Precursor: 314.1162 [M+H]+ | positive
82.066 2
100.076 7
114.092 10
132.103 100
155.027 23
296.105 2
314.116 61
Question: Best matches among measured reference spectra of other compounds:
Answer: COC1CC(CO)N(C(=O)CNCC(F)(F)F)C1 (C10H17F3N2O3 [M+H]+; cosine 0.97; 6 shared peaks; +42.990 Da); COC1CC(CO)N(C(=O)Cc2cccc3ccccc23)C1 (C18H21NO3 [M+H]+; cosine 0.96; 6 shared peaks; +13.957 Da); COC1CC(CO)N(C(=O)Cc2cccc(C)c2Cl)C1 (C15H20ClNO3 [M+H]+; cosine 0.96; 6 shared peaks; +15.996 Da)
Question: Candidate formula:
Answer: C15H20ClNO4
Question: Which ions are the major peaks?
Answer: 155.027 C8H8ClO+; 132.103 C6H14NO2+; 114.092 C6H12NO+; 100.076 C5H10NO+
Question: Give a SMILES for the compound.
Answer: COc1ccc(Cl)cc1CC(=O)N1CC(OC)CC1CO
Question: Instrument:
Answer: Bruker timsTOF Pro 2
Question: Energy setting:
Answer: 20 eV
Question: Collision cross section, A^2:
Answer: 169.5
